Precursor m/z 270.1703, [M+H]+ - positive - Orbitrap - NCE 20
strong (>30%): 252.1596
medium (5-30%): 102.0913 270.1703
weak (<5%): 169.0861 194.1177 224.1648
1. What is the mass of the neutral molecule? 269.1627
2. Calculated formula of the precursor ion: C14H24NO4+
3. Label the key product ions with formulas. 252.1596 C14H22NO3+, 224.1648 C13H22NO2+, 169.0861 C9H13O3+, 102.0913 C5H12NO+
4. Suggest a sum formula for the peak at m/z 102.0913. C5H12NO+
5. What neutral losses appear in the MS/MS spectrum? H2O (water) to 252.1596, CH2O2 (formic acid (or H2O + CO)) to 224.1648
6. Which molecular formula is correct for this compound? C14H23NO4
7. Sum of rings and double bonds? 4
8. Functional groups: carboxylic acid, amide, morpholine
9. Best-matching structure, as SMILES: CC1COCCN1C(=O)CC1(CC(=O)O)CCCC1
